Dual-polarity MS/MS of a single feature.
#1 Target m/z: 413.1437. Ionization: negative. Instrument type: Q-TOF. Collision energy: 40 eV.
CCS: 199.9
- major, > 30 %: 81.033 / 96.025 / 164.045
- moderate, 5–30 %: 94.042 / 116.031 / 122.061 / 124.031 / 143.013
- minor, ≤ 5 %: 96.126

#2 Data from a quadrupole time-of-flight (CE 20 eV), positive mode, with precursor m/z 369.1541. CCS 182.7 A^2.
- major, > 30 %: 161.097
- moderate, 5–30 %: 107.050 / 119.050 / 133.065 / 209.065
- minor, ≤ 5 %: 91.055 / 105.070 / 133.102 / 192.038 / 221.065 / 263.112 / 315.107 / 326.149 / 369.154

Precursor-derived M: 368.1455 from 413.1437 as [M+HCOO]-, 368.1468 from 369.1541 as [M+H]+.
- Elemental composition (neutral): C17H19F3N4O2
- Assign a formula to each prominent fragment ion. from the [M+H]+ precursor, 221.065 C7H8F3N4O+, 209.065 C6H8F3N4O+
- Which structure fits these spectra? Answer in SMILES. O=C(NCc1ccccc1OC1CCC1)Nc1ccn(CC(F)(F)F)n1
